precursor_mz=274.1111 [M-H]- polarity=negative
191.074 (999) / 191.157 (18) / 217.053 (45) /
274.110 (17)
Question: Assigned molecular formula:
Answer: C13H14FN5O
Question: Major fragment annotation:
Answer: 217.053 C10H6FN4O-; 191.074 C9H8FN4-
Question: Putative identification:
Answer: 3-cyclopropyl-1-{[3-(4-fluorophenyl)-1H-1,2,4-triazol-5-yl]methyl}urea
Question: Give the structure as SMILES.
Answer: O=C(NCc1nc(-c2ccc(F)cc2)n[nH]1)NC1CC1
Question: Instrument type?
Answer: Bruker timsTOF Pro 2
Question: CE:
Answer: 20 eV
Question: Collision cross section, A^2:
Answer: 165.3
